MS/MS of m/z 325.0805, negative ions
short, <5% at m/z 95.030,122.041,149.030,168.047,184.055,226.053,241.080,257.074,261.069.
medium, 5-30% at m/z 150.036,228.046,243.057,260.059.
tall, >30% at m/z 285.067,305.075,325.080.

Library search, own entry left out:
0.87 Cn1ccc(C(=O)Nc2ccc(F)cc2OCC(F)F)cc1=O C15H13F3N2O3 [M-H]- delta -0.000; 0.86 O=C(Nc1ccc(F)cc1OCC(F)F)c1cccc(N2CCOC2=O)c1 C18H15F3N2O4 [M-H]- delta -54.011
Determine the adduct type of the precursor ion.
[M-H]-
Anyone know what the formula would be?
C15H13F3N2O3
Proposed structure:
Cn1cc(C(=O)Nc2ccc(F)cc2OCC(F)F)ccc1=O
Which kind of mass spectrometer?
Bruker timsTOF Pro 2
CE:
20 eV
Collision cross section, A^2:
178.8
